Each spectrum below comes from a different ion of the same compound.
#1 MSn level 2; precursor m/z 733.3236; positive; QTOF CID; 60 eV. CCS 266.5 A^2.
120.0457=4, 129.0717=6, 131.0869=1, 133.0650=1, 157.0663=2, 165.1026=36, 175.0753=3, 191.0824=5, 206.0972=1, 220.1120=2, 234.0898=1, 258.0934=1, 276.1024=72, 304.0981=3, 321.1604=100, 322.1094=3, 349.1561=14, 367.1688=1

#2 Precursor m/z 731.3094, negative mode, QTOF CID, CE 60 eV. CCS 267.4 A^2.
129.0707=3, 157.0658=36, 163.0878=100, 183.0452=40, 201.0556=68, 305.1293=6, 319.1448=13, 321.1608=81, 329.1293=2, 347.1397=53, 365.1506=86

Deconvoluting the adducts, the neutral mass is 366.1582 from 733.3236 as [2M+H]+, 366.1583 from 731.3094 as [2M-H]-.
{"formula": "C21H22N2O4", "fragments": "from the [2M+H]+ precursor, 349.1561 C21H21N2O3+, 321.1604 C20H21N2O2+, 276.1024 C18H14NO2+, 165.1026 C9H13N2O+, 129.0717 C10H9+", "smiles": "CN(C)C(=O)c1cccc(NC(=O)CC2(C(=O)O)Cc3ccccc3C2)c1"}
